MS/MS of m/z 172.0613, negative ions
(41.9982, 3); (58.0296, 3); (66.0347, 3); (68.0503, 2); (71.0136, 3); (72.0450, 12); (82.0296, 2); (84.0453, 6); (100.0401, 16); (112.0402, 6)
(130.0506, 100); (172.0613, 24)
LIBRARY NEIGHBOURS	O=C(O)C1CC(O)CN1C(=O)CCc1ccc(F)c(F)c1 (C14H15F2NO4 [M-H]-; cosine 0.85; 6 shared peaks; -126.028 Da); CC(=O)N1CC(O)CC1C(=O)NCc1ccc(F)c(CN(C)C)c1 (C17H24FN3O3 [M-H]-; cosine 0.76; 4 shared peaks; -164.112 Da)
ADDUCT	[M-H]-
CANDIDATE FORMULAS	C7H11NO4 (-1.3 ppm)
FORMULA	C7H11NO4
FRAGMENTS	130.0506 C5H8NO3-, 112.0402 C5H6NO2-, 100.0401 C4H6NO2-, 84.0453 C4H6NO-, 72.0450 C3H6NO-
SMILES	CC(=O)N1CC(O)CC1C(=O)O
INSTRUMENT	Orbitrap ID-X, MSn scans merged into one pseudo-MS2
COLLISION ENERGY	merged NCE 20/30/40/60
